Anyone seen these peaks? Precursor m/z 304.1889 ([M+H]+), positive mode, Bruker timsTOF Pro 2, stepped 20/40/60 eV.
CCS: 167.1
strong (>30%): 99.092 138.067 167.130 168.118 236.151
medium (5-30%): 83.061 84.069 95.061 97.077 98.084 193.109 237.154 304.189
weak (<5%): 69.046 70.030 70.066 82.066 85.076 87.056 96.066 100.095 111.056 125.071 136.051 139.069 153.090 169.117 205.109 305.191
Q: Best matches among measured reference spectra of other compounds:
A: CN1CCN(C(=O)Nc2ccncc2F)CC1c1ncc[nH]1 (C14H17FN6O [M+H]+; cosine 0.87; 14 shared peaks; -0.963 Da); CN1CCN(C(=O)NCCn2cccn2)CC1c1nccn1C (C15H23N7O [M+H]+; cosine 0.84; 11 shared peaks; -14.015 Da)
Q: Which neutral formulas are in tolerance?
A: C14H21N7O (+2.9 ppm), C16H27F2NS (-5.3 ppm), C19H23F2N (+5.8 ppm); 16 CHNOPSFCl formulas within 10 ppm
Q: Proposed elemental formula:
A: C14H21N7O
Q: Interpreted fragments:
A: 236.151 C11H18N5O+, 167.130 C8H15N4+, 138.067 C6H8N3O+, 99.092 C5H11N2+, 97.077 C5H9N2+, 95.061 C5H7N2+, 84.069 C4H8N2+, 83.061 C4H7N2+
Q: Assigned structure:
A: c1ccn(CCNC(=O)N2CCN(C)C(c3ncc[nH]3)C2)n1
Q: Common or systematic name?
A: 3-(1H-imidazol-2-yl)-4-methyl-N-[2-(1H-pyrazol-1-yl)ethyl]piperazine-1-carboxamide
